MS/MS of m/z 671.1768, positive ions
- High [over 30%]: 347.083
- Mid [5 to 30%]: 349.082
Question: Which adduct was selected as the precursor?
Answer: [2M+Na]+
Question: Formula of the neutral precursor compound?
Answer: C18H16N2O2S
Question: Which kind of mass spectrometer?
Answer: Bruker timsTOF Pro 2
Question: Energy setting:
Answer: 20 eV
Question: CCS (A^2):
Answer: 241.6
